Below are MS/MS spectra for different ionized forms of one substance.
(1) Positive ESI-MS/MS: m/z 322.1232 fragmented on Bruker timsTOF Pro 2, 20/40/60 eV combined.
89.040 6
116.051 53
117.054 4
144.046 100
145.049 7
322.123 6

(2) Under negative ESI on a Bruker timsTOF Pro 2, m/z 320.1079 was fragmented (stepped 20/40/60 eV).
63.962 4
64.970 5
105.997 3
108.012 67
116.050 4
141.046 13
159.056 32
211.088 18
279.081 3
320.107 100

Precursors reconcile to 321.1159 from 322.1232 as [M+H]+; 321.1152 from 320.1079 as [M-H]-.
Formula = C15H19N3O3S
Fragments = from the [M+H]+ precursor, 144.046 C9H6NO+, 116.051 C8H6N+
Smiles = CCNS(=O)(=O)C1CCN(C(=O)c2cccc3cc[nH]c23)C1
Name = N-ethyl-1-(1H-indole-7-carbonyl)pyrrolidine-3-sulfonamide
